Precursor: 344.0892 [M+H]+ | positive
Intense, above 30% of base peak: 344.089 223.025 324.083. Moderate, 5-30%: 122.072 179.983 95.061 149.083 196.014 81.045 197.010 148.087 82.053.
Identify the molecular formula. C14H13ClF3N5
Peak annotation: 324.083 C14H13ClF2N5+, 223.025 C8H7ClF3N2+, 122.072 C6H8N3+
Rings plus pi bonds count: 9
Which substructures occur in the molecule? pyridine, piperazine, trifluoromethyl, aryl chloride
SMILES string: FC(F)(F)c1cnc(N2CCN(c3cnccn3)CC2)c(Cl)c1
Instrument: Bruker timsTOF Pro 2
CE: stepped 20/40/60 eV
Collision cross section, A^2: 180.8
